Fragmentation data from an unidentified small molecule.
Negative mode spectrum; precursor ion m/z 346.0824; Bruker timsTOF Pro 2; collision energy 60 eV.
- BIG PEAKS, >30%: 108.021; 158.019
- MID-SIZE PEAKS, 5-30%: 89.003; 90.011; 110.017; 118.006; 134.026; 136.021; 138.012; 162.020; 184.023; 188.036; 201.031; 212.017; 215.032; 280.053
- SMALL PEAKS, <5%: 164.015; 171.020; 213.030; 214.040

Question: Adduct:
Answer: [M-H]-
Question: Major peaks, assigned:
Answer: 280.053 C12H8F2N3O3-, 164.015 C8H3FNO2-, 162.020 C8H4NO3-
Question: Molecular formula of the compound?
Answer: C14H13F4N3O3
Question: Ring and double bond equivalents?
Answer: 8
Question: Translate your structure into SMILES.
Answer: COc1ccc(C(=O)Nc2cnn(CC(F)F)c2)cc1OC(F)F
